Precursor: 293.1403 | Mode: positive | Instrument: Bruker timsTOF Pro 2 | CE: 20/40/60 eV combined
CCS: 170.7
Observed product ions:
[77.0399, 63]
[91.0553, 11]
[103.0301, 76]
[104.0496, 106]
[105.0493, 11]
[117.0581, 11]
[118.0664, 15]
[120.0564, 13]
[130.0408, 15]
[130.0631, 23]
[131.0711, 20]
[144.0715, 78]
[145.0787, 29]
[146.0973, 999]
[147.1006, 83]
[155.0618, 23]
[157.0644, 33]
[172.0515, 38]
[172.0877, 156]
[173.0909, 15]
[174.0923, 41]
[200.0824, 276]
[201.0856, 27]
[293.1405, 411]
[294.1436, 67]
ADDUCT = [M+H]+
PRECURSOR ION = C17H17N4O+
FORMULA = C17H16N4O
RDBE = 12
SMILES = c1ccccc1N1CCCC(Nc2ncccc2C#N)C1=O
